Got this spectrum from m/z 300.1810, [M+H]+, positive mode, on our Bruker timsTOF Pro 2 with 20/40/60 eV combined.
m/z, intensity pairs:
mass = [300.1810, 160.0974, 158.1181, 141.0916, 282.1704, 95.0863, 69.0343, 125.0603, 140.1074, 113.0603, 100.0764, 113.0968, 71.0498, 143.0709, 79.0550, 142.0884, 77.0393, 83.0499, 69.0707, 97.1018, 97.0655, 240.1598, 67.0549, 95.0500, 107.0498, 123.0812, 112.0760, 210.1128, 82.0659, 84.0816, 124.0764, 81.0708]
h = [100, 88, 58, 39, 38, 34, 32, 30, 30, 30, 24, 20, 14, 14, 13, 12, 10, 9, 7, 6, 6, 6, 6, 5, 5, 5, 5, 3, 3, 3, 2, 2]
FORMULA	C15H25NO5
SMILES	O=C(O)CC1(NC(=O)C2CCOC2C(C)C)CCOCC1
